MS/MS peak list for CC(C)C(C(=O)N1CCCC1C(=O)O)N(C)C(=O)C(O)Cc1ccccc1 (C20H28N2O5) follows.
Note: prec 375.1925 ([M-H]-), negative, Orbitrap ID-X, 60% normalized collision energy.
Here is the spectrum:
86.024   0.036
114.056   1.000
119.050   0.137
